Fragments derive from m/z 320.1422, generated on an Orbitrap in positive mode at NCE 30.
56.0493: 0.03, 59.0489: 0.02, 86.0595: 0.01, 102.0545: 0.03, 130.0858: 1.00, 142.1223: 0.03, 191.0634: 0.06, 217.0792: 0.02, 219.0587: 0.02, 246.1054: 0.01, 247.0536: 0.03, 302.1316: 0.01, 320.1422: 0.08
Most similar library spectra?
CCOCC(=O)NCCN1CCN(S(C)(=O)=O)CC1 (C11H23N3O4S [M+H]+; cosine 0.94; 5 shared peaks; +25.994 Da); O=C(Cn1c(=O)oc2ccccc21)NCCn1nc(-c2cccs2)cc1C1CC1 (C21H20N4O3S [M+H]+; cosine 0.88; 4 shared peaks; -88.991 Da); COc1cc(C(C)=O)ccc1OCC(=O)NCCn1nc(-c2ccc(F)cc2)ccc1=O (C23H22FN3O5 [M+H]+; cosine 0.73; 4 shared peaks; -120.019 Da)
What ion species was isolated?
[M+H]+
Identify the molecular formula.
C16H21N3O2S
Fragment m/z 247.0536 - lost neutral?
C4H11N
Please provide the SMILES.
CCOCC(=O)NCCn1nc(-c2cccs2)cc1C1CC1
